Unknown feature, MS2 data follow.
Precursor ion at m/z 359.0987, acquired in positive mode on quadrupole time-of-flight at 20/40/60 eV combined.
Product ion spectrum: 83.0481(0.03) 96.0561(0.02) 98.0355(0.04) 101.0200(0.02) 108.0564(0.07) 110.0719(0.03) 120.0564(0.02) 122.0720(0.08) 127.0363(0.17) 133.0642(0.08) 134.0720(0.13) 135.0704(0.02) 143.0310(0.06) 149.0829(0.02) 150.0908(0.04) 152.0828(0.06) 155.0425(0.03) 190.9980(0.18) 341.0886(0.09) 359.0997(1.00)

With [M+H]+ as the ion type, we get M = 359.0987 - 1.0073 = 358.0914.
A 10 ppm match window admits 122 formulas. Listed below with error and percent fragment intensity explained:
C14H16F2N4O3S +0.9 ppm, 100%
C13H15FN4O7 -2.9 ppm, 100%
C9H11F5N8O2 -3.0 ppm, 100%
Explained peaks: C14H16F2N4O3S ties C13H15FN4O7. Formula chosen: C14H16F2N4O3S (+0.9 ppm, RDBE 8).
Explained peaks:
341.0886 C14H15F2N4O2S+, loss of water (H2O)
190.9980 C7H5F2O2S+, loss of C7H12N4O
127.0363 C7H5F2+, loss of C7H12N4O3S
These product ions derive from Cc1ccc(S(=O)(=O)NCC2CCC(c3ncn[nH]3)O2)c(F)c1F, molecular formula C14H16F2N4O3S.
